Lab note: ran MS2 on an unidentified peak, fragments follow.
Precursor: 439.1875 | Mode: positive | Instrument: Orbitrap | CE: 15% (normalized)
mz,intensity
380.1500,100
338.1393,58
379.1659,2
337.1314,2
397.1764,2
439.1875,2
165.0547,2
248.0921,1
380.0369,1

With [M+H]+ as the ion type, we get M = 439.1875 - 1.0073 = 438.1802.
Of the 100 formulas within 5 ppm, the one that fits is C24H26N2O6 (+2.6 ppm, RDBE 13).
Sub-formulas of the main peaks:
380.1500 C22H22NO5+, loss of C2H5NO
338.1393 C20H20NO4+, loss of C4H7NO2
Possible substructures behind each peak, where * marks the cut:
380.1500 *C=C(Cc1cc(OC)c2c(c1)OCO2)N(CC(=O)Cc1ccccc1)C(C)=O
338.1393 *C=C(Cc1cc(OC)c2c(c1)OCO2)N(*)CC(=O)Cc1ccccc1
Assign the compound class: Organoheterocyclic compounds > Benzodioxoles
Annotated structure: Brasiliamide A (C24H26N2O6), COc1cc(CC(=CNC(C)=O)N(CC(=O)Cc2ccccc2)C(C)=O)cc2c1OCO2
